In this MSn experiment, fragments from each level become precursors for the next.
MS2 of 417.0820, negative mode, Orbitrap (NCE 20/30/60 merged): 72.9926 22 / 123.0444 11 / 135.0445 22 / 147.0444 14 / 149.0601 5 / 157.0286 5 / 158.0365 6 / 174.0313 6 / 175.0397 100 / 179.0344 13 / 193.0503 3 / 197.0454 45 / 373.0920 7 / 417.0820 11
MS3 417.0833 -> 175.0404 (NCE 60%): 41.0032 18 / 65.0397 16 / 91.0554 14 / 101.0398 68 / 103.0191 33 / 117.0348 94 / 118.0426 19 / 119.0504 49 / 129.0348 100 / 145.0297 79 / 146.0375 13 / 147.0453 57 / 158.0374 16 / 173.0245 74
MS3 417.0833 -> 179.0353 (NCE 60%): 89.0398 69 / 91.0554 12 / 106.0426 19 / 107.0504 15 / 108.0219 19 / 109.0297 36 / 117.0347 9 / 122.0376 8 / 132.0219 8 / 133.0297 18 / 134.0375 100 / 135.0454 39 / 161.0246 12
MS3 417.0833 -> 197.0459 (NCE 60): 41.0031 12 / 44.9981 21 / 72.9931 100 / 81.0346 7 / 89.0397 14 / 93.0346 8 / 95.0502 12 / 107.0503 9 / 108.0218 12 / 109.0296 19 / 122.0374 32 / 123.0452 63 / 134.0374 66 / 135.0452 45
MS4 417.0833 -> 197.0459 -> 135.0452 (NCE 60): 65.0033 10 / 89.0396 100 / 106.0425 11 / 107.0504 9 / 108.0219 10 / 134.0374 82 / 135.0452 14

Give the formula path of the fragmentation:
C20H17O10- -(C10H10O7)-> C10H7O3-
C20H17O10- -(C11H10O6)-> C9H7O4-
C20H17O10- -(C11H8O5)-> C9H9O5- -(CH2O3)-> C8H7O2-
Q: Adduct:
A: [M-H]-
Q: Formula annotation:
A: C20H18O10
Q: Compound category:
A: Phenylpropanoids and polyketides > Cinnamic acids and derivatives
Q: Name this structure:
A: Salvianolic acid D
Q: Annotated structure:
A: O=C(O)Cc1c(C=CC(=O)OC(Cc2ccc(O)c(O)c2)C(=O)O)ccc(O)c1O
Q: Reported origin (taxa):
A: Salvia miltiorrhiza, Salvia chinensis, Salvia officinalis
